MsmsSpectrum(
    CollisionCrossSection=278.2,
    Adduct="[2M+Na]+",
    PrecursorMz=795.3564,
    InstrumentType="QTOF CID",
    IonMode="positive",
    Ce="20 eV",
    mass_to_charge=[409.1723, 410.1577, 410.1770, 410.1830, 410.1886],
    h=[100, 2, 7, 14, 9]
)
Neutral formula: C21H26N2O5
What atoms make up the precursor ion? C42H52N4NaO10+
